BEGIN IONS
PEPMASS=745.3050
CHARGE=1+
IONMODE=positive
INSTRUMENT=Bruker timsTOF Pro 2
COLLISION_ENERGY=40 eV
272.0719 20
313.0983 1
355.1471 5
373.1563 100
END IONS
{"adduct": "[2M+H]+", "formula": "C20H21FN2O4", "fragments": "373.1563 C20H22FN2O4+; 272.0719 C15H11FNO3+", "groups": "amide; alcohol; benzene ring; piperidine; aryl fluoride", "smiles": "O=C(COc1ccccc1F)Nc1cccc(C(=O)N2CCC(O)CC2)c1"}
